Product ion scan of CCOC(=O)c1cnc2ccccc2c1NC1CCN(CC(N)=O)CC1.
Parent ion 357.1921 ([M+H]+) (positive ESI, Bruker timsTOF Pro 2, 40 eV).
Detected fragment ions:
strong (>30%): 84.081 [C5H10N+] 96.081 [C6H10N+]
medium (5-30%): 87.055 [C3H7N2O+] 124.076 [C7H10NO+] 141.103 [C7H13N2O+] 171.056 [C10H7N2O+] 189.067 [C10H9N2O2+] 217.098 [C12H13N2O2+]
